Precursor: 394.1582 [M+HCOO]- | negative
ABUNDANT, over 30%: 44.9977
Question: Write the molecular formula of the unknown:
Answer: C18H21F2N3O2
Question: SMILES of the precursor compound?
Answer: CC1(O)CN(C(=O)c2cn(C(C)(C)C)nc2-c2ccc(F)cc2F)C1
Question: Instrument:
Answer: Orbitrap ID-X
Question: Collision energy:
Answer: 60% (normalized)
